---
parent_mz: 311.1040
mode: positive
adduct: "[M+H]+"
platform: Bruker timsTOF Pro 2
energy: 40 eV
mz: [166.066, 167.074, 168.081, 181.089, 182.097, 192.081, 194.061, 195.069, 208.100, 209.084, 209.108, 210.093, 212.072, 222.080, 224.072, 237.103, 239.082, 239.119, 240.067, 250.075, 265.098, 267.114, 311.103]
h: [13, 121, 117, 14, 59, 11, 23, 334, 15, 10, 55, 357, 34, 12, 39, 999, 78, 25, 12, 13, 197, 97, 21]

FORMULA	C17H14N2O4
GROUPS	carboxylic acid, amide, benzene ring, pyridine, furan
NAME	(2R)-2-{[2-(furan-2-yl)quinolin-4-yl]formamido}propanoic acid
SMILES	O=C(NC(C)C(=O)O)c1cc(-c2ccco2)nc2ccccc12
